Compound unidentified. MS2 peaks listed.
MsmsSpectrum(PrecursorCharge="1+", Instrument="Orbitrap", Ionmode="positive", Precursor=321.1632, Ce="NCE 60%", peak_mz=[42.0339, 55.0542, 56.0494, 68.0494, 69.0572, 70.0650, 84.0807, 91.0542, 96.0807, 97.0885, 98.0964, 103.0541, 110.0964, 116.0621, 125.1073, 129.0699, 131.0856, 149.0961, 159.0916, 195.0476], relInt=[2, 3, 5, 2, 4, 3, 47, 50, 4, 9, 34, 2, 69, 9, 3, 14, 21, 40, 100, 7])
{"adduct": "[M+H]+", "formula": "C17H24N2O2S", "smiles": "O=S(=O)(c1ccc2c(c1)CCCC2)N1CC(N2CCCC2)C1"}
